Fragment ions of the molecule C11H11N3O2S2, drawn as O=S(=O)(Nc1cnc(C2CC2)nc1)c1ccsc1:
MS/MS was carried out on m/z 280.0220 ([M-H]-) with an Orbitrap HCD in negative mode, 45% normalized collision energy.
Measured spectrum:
77.965 : 12% (NO2S-); 82.996 : 21% (C4H3S-); 96.999 : 14%; 134.072 : 11% (C7H8N3-); 146.957 : 25% (C4H3O2S2-); 158.072 : 26%; 170.072 : 16%; 172.087 : 44%; 182.072 : 100%; 184.087 : 77%; 188.082 : 10%; 189.048 : 10%; 214.044 : 21%; 215.052 : 32%; 216.059 : 50%; 280.021 : 60% (C11H10N3O2S2-)
